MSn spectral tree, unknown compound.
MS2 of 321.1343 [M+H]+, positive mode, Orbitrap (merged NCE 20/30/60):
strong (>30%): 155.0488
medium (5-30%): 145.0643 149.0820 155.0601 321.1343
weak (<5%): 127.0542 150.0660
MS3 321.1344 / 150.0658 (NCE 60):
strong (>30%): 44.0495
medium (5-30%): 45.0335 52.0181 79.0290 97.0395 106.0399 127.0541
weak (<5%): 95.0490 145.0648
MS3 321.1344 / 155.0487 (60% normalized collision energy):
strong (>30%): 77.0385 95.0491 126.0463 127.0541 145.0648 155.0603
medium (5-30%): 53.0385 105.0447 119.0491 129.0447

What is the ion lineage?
C18H17N4O2+, minus C11H9NO gives C7H8N3O+
C18H17N4O2+, minus C7H10N4O gives C11H7O+
FORMULA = C18H16N4O2
NAME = N-[2-(2-naphthoylamino)ethyl]-2-pyrazinecarboxamide
SMILES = O=C(NCCNC(=O)c1cnccn1)c1ccc2ccccc2c1
